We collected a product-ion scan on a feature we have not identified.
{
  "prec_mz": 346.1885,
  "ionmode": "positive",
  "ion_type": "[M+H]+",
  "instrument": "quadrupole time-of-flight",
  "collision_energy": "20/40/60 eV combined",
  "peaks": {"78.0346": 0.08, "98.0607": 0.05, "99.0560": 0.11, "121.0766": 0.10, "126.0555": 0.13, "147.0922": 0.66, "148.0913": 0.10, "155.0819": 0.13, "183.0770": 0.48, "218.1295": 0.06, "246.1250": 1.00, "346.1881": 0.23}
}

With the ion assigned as [M+H]+, the free molecule has mass 346.1885 - 1.0073 = 345.1812.
Tolerance 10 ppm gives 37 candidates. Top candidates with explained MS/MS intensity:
C17H23N5O3 +3.3 ppm, 94%
C12H24ClN9O +5.8 ppm, 66%
C11H24N9O2P +6.3 ppm, 80%
Consensus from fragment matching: C17H23N5O3 (+3.3 ppm error, RDBE 9).
Fragment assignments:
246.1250 C13H16N3O2+, loss of C4H8N2O
183.0770 C8H11N2O3+, loss of C9H13N3
155.0819 C7H11N2O2+, loss of C10H13N3O
147.0922 C9H11N2+, loss of C8H13N3O3
126.0555 C6H8NO2+, loss of C11H16N4O
121.0766 C7H9N2+, loss of C10H15N3O3
99.0560 C4H7N2O+, loss of C13H17N3O2
The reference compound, O=C1CN(C(=O)CCC(=O)N2CCN(c3ccccn3)CC2)CCN1, has the formula C17H23N5O3.
